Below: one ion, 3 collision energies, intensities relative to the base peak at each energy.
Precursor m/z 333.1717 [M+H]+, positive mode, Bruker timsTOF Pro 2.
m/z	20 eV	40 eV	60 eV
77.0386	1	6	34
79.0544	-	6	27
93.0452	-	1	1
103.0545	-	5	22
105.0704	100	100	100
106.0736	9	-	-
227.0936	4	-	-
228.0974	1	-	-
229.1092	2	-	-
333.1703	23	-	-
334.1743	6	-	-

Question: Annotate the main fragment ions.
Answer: 105.0704 C8H9+; 103.0545 C8H7+; 79.0544 C6H7+; 77.0386 C6H5+
Question: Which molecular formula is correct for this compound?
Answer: C20H20N4O
Question: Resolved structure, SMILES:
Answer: Cc1cnc(C(=O)N(Cc2ccccn2)Cc2ccccc2C)cn1
